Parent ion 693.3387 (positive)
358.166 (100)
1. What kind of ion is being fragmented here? [2M+Na]+
2. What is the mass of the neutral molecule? 335.1746
3. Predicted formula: C19H21N5O
4. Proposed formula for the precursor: C38H42N10NaO2+
5. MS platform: Bruker timsTOF Pro 2
6. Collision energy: 20/40/60 eV combined
7. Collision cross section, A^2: 274.0
